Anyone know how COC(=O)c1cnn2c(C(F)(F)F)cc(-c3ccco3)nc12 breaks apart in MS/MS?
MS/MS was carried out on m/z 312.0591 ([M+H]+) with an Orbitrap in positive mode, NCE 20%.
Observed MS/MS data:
93.057 5, 280.033 29, 298.044 100
